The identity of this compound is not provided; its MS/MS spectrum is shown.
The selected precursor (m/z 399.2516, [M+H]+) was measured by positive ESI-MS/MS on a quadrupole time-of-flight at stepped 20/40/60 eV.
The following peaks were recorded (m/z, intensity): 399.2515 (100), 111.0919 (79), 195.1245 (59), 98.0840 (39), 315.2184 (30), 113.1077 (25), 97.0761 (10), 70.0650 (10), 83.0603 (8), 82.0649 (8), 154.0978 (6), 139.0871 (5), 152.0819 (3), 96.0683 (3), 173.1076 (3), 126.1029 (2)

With [M+H]+ as the ion type, we get M = 399.2516 - 1.0073 = 398.2443.
Entry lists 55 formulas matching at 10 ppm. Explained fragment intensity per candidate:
C21H30N6O2 +3.3 ppm, 97%
C21H38N2OS2 +4.4 ppm, 92%
C16H31ClN10 +5.4 ppm, 92%
Scoring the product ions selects C21H30N6O2 (mass error +3.3 ppm, RDBE 10).
Annotated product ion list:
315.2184 C18H27N4O+, loss of C3H4N2O
195.1245 C9H15N4O+, loss of C12H16N2O
113.1077 C6H13N2+, loss of C15H18N4O2
111.0919 C6H11N2+, loss of C15H20N4O2
98.0840 C5H10N2+, loss of C16H21N4O2
The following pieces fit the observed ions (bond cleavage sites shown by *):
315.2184 *CN1CCN(CC(=O)N2CCN(c3cccc(C)c3)CC2)CC1
195.1245 *CN1CCN(Cc2nc(C)no2)CC1
113.1077 *CN1CCN(C*)CC1
111.0919 *CN1CCN(C*)CC1
The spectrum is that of 2-{4-[(3-methyl-1,2,4-oxadiazol-5-yl)methyl]piperazin-1-yl}-1-[4-(3-methylphenyl)piperazin-1-yl]ethan-1-one, C21H30N6O2, SMILES n1c(C)noc1CN1CCN(CC(=O)N2CCN(c3cccc(C)c3)CC2)CC1.
